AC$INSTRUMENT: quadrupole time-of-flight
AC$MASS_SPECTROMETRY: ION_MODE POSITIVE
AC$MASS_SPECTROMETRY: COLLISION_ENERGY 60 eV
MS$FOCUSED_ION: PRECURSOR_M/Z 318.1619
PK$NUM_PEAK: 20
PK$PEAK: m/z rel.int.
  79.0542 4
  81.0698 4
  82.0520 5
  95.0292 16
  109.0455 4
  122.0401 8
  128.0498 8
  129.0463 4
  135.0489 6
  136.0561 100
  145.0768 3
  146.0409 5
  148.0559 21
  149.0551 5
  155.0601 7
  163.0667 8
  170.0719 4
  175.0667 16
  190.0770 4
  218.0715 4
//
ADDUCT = [M+H]+
FORMULA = C17H20FN3O2
SMILES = c1cccc(F)c1-n1ncc(NC(=O)C2CCCOC2C)c1C
